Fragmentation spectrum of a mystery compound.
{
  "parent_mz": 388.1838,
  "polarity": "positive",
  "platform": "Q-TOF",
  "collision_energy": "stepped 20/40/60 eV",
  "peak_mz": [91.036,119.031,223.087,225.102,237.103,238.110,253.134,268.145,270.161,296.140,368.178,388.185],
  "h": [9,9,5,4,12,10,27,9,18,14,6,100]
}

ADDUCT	[M+H]+
FORMULA	C21H23F2N3O2
SMILES	COc1ccccc1-c1ccnc(C2CCN(C(=O)C3CC3C(F)F)CC2)n1
